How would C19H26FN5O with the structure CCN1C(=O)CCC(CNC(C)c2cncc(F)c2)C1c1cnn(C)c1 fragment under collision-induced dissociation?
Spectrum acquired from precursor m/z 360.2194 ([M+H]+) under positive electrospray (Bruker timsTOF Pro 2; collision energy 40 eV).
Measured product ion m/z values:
102.1122,12
121.0797,87
133.0742,100
Collision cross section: 207.9
